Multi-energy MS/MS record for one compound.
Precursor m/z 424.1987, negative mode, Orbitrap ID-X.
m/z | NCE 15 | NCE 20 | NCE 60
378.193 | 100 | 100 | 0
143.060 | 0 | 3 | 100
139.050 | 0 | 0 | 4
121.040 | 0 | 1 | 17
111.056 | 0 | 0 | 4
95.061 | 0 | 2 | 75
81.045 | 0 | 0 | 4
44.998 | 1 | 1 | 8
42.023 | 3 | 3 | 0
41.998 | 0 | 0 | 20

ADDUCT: [M+HCOO]-
FRAGMENTS: 378.193 C21H24N5O2-, 41.998 CNO-
FORMULA: C21H25N5O2
SMILES: Cc1cc(CC(=O)NC2CC(Cn3ccnc3-c3ccccc3)CC2O)n[nH]1
